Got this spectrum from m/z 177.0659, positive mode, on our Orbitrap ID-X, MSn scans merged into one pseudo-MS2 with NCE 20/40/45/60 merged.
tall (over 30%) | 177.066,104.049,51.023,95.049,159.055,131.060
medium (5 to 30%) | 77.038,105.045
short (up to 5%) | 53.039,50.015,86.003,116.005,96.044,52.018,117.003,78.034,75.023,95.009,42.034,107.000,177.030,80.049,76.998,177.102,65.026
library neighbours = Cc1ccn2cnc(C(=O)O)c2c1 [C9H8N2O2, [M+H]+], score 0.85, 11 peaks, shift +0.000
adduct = [M+H]+
formula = C9H8N2O2
fragments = 159.055 C9H7N2O+, 131.060 C8H7N2+, 77.038 C6H5+
rdbe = 7
smiles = C(=O)(O)c1cc(C)cc2cn[nH]c12
